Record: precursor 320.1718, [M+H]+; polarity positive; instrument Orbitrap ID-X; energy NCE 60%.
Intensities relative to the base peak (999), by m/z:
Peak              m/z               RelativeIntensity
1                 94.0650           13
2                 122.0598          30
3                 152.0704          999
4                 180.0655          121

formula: C15H21N5O3
smiles: COc1cn(CC(=O)Nc2n[nH]c(CC(C)C)n2)c(C)cc1=O
